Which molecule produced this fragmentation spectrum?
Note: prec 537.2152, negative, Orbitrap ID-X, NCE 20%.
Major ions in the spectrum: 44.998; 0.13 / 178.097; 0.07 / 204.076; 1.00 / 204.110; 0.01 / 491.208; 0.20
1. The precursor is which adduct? [M+HCOO]-
2. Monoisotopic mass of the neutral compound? 492.2173
3. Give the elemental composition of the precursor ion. C28H30FN4O6-
4. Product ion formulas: 491.208 C27H28FN4O4-
5. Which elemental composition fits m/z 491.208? C27H28FN4O4-
6. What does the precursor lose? CH2O2 (formic acid from the adduct) to 491.208
7. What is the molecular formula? C27H29FN4O4
8. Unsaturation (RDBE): 15
9. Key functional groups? amide; methoxy; urea; benzene ring; pyridine; aryl fluoride
10. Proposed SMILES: c1ccc(CNC(=O)C(C)NC(=O)N2CCc3cc(OC)c(OC)cc3C2c2ccc(F)cc2)nc1
